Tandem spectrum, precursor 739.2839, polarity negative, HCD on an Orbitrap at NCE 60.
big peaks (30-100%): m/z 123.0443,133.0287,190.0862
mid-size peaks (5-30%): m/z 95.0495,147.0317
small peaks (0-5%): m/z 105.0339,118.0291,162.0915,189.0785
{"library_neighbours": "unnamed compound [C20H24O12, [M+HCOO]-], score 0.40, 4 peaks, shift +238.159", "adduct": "[M-H]-", "formula": "C37H48N4O8S2", "smiles": "CCCCC1(CCCC)CN(c2ccccc2)c2cc(SC)c(OCC(=O)NC(C(=O)NC(CC)C(=O)O)c3ccc(O)cc3)cc2S(=O)(=O)N1", "name": "Odevixibat"}
